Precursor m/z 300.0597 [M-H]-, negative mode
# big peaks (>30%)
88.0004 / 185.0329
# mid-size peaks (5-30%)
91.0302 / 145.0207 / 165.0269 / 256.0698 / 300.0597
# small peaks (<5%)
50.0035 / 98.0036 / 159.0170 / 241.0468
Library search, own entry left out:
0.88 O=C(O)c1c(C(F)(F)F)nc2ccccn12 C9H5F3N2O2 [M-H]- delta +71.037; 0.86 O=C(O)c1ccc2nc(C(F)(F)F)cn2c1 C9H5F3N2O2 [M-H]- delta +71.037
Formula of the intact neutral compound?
C12H10F3N3O3
Fragment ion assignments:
256.0698 C11H9F3N3O-, 185.0329 C8H4F3N2-, 165.0269 C8H3F2N2-, 145.0207 C8H2FN2-, 98.0036 C7N-
In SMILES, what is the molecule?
CC(NC(=O)c1ccn2cc(C(F)(F)F)nc2c1)C(=O)O
Which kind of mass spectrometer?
Orbitrap ID-X, MSn scans merged into one pseudo-MS2
Collision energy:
stepped or merged NCE 20/30/40/60
